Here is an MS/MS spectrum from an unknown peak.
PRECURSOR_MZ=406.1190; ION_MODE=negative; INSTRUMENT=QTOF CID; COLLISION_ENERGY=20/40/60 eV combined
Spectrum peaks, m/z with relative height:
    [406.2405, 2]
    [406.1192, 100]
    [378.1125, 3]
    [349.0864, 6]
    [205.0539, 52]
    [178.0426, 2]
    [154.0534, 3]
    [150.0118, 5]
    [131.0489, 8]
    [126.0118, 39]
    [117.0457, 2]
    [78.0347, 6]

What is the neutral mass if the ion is [M-H]-? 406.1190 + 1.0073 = 407.1263 Da.
Mass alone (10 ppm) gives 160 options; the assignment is C20H18ClN7O, error +0.3 ppm, RDBE 15.
Diagnostic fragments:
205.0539 C11H10ClN2-, loss of C9H7N5O
78.0347 C5H4N-, loss of C15H13ClN6O
Interpreted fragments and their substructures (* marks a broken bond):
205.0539 *c1cnn(-c2cccc(Cl)c2)c1CC
The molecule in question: 1-(3-chlorophenyl)-5-ethyl-N-[3-(1-methyl-1H-1,2,3,4-tetrazol-5-yl)phenyl]-1H-pyrazole-4-carboxamide (C20H18ClN7O), SMILES CCc1c(C(=O)Nc2cccc(-c3nnnn3C)c2)cnn1-c1cccc(Cl)c1.
